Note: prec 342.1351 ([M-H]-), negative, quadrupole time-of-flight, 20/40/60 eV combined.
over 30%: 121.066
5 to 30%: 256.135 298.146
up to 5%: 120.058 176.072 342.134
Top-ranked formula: C19H21NO5. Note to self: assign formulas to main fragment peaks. 298.146 C18H20NO3-; 256.135 C16H18NO2-; 121.066 C8H9O-. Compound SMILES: Cc1cccc(C)c1OC1CCN(C(=O)c2ccc(C(=O)O)o2)CC1.
